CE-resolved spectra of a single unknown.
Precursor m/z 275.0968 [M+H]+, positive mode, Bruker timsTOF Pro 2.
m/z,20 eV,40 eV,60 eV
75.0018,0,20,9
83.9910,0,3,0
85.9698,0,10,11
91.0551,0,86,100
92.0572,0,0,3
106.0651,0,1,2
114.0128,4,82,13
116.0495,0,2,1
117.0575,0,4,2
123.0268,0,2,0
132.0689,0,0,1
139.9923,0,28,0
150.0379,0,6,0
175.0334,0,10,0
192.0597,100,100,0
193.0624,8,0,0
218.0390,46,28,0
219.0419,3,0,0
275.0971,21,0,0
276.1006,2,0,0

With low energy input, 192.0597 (C9H10N3S+) is the prominent product ion; with high energy input, 91.0551 (C7H7+) is.
Deduce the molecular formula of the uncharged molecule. C13H14N4OS
Annotation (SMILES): c1(Cc2ccccc2)nnc(NC(=O)NC2CC2)s1
Common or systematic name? 1-(5-benzyl-1,3,4-thiadiazol-2-yl)-3-cyclopropylurea
